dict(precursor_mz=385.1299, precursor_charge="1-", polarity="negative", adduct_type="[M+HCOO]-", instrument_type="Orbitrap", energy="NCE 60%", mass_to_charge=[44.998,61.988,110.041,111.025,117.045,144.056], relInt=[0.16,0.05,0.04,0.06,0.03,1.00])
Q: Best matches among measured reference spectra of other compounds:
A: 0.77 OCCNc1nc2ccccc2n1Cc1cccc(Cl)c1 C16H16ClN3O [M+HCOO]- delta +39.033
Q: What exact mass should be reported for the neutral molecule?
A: 340.1336
Q: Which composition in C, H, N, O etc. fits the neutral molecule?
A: C18H17FN4O2
Q: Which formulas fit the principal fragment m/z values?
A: 144.056 C8H6N3-
Q: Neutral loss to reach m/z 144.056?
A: C11H12FNO4
Q: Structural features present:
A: amide; benzene ring; pyridine; pyrazole; aryl fluoride
Q: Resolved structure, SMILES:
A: O=C(COc1ccc(F)cc1)NCCn1cc(-c2ccncc2)cn1
Q: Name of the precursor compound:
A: 2-(4-fluorophenoxy)-N-{2-[4-(pyridin-4-yl)-1H-pyrazol-1-yl]ethyl}acetamide
